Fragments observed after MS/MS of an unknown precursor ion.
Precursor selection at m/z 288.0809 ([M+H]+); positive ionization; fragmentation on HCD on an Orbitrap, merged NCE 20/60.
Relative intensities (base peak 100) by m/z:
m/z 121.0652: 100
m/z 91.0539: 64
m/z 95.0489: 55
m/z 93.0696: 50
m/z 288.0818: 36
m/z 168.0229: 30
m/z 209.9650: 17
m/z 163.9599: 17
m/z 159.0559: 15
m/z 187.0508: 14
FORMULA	C14H13N3O2S
SMILES	O=c1c2c(C)nsc2ncn1Cc1ccc(CO)cc1
